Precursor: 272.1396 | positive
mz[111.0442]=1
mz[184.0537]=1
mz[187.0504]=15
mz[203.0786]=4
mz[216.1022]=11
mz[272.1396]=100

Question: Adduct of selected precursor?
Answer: [M+H]+
Question: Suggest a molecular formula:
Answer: C15H17N3O2
Question: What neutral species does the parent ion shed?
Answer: C5H11N (piperidine) to 187.0504
Question: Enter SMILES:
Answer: Cc1noc(-c2ccc(C(=O)N3CCCCC3)cc2)n1
Question: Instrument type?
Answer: Orbitrap ID-X
Question: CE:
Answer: NCE 20%
